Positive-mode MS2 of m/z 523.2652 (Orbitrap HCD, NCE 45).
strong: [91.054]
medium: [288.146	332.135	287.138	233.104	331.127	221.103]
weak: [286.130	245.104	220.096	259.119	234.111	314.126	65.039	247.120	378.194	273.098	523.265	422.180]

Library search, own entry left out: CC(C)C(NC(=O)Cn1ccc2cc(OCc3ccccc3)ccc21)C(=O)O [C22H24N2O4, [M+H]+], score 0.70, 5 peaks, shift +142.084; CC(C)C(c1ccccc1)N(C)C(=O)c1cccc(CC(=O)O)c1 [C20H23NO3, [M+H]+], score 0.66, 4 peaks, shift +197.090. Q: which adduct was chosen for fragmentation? [M+H]+. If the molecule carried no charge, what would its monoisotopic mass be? 522.2591. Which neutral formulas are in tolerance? C28H41ClFN2O2P (+0.2 ppm), C27H34N6O5 (-2.2 ppm), C24H43FN2O5S2 (-3.5 ppm), C25H47O5PS2 (-4.5 ppm), C15H37F2N10O6P (-4.6 ppm); 145 CHNOPSFCl formulas within 5 ppm. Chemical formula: C27H34N6O5. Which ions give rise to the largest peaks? 332.135 C15H18N5O4+; 288.146 C14H18N5O2+; 287.138 C16H19N2O3+; 286.130 C14H16N5O2+; 245.104 C12H13N4O2+; 233.104 C11H13N4O2+; 221.103 C10H13N4O2+; 91.054 C7H7+. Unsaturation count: 14. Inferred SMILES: COc1cc2nc(N3CCN(C(=O)OCc4ccccc4)C(C(=O)NC(C)(C)C)C3)nc(N)c2cc1OC.
